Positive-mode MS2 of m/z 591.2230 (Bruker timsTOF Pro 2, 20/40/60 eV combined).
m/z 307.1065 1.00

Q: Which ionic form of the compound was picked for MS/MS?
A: [2M+Na]+
Q: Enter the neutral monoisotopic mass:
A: 284.1172
Q: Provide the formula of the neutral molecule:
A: C13H17FN2O4
Q: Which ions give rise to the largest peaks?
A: 307.1065 C13H17FN2NaO4+
